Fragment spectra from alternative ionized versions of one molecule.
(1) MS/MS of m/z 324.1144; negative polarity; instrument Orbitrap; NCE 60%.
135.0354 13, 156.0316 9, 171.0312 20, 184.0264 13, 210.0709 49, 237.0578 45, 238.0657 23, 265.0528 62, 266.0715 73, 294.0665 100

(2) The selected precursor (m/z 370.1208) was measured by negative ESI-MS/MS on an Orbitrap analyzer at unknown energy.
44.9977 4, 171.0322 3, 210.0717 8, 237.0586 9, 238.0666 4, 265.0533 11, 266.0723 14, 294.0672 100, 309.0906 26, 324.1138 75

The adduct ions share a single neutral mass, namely 325.1217 from 324.1144 as [M-H]-, 325.1226 from 370.1208 as [M+HCOO]-.
{"formula": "C18H16FN3O2", "fragments": "from the [M+HCOO]- precursor, 324.1138 C18H15FN3O2-", "class": "Benzenoids > Phenol ethers > Anisoles", "smiles": "COc1cc2c(cc1OC)-c1[nH]nc(Nc3cccc(F)c3)c1C2"}
